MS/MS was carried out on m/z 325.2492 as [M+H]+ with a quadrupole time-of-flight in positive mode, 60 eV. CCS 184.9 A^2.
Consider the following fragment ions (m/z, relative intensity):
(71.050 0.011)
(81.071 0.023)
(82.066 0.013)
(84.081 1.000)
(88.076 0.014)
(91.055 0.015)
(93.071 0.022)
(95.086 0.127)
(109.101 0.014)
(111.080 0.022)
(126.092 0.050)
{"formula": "C18H32N2O3", "smiles": "CCNC(=O)CC1CCCCN1C(=O)CC1CCOC(CC)C1"}
